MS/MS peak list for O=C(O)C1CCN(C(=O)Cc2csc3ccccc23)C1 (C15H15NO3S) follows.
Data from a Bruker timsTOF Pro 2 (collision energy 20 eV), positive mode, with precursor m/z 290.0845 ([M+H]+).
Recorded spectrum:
strong (>30%): 116.071 [C5H10NO2+] 147.027 [C9H7S+] 290.085 [C15H16NO3S+]
medium (5-30%): 98.061 [C5H8NO+] 244.080 [C14H14NOS+]
weak (<5%): 142.051 [C6H8NO3+] 161.043
Ion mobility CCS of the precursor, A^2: 165.5
